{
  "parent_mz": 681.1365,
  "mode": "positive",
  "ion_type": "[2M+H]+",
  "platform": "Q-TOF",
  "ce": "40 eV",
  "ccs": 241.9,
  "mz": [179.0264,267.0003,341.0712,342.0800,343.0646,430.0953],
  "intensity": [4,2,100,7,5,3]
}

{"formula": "C16H12N4O3S", "precursor_ion": "C32H25N8O6S2+"}
